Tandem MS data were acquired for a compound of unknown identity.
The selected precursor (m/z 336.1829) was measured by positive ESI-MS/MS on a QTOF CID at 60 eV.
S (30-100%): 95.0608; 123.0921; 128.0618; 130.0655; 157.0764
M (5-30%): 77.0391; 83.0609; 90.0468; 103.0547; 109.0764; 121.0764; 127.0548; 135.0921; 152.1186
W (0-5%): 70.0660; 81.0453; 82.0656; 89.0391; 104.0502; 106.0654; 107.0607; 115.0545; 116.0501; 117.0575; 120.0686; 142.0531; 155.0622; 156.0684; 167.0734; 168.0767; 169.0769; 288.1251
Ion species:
[M+H]+
Which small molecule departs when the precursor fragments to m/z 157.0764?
C9H13N3O
What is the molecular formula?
C19H21N5O
Best-matching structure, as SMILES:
Cn1ccnc1C1CCN(C(=O)Cc2ccc(-n3cccn3)cc2)C1
